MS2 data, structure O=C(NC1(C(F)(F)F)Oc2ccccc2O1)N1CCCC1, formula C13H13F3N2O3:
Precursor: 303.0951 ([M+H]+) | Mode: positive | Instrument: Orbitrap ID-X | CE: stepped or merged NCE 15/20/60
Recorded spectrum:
Product m/z: 55.0540 56.0129 98.0596 139.0188 189.0159 303.0953
Relative: 37 5 100 3 4 7
